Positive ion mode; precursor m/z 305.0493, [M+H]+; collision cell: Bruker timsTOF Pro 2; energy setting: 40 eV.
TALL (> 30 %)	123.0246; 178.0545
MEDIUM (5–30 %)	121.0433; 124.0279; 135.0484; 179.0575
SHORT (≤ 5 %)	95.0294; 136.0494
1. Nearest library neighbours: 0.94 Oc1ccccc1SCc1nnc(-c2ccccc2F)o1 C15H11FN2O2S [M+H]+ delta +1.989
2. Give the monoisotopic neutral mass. 304.0415
3. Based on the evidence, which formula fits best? C15H10ClFN2O2
4. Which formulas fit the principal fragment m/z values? 95.0294 C6H4F+
5. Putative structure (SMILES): c1(-c2ccccc2F)nnc(COc2ccccc2Cl)o1
